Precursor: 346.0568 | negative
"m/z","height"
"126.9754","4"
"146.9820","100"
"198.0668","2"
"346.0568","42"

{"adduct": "[M-H]-", "formula": "C17H12ClF2N3O", "fragments": "146.9820 C6H2ClF2-, 126.9754 C6HClF-", "groups": "amide, benzene ring, imidazole, aryl fluoride, aryl chloride", "smiles": "Cn1ccnc1-c1cccc(NC(=O)c2cc(F)c(Cl)cc2F)c1", "instrument": "Bruker timsTOF Pro 2", "collision_energy": "20 eV", "ccs": "179.7"}
